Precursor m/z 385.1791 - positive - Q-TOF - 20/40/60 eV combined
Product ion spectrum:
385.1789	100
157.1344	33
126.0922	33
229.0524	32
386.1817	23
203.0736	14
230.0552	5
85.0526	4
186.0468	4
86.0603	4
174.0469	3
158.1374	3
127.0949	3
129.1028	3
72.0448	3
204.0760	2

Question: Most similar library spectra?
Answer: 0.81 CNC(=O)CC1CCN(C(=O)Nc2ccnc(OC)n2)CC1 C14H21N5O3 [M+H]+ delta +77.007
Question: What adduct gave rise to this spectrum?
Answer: [M+H]+
Question: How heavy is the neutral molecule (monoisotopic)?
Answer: 384.1710
Question: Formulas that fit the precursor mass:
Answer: C13H29ClN6O3S (+2.0 ppm), C19H21FN6O2 (+2.1 ppm), C11H25FN8O4S (+3.8 ppm), C15H30Cl2N4O3 (+6.1 ppm), C22H28N2S2 (+6.3 ppm); 86 CHNOPSFCl formulas within 10 ppm
Question: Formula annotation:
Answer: C19H21FN6O2
Question: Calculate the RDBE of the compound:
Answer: 12
Question: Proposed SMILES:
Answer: CN(C(=O)Nc1ccn(-c2cccc(F)c2C#N)n1)C1CCN2CCOC1C2
